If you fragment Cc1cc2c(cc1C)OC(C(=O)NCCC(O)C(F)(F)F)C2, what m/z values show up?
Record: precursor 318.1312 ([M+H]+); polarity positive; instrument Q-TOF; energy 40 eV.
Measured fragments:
Major (> 30 %) | 119.086	147.081 [C10H11O+]
Moderate (5–30 %) | 77.039 [C6H5+]	91.053 [C7H7+]	105.072	106.081	131.087	144.065 [C6H10NO3+]	276.122 [C13H17F3NO2+]
Minor (≤ 5 %) | 91.056 [C4H8FO+]	93.071	184.090
